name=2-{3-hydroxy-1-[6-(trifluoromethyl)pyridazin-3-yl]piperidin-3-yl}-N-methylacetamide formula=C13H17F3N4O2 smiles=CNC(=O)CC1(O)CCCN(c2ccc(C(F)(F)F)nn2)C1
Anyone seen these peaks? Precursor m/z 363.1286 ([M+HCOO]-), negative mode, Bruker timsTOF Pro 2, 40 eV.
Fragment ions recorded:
244.071 100 C10H9F3N3O-
224.065 38 C10H8F2N3O-
161.032 16
201.014 16
176.053 15
196.057 7
96.044 3 C5H6NO-
162.028 2 C5H3F3N3-
CCS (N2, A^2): 177.3
